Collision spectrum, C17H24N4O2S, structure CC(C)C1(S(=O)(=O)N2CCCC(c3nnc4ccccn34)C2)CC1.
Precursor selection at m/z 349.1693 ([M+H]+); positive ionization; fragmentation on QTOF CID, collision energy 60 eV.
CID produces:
strong (>30%): 146.072 174.104
medium (5-30%): 172.088 133.066 93.046 170.072 132.057 120.057 158.072 94.053 160.088
weak (<5%): 201.115 144.081 186.103 78.035 145.080 119.061 157.067 82.066 203.129
CCS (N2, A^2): 177.1
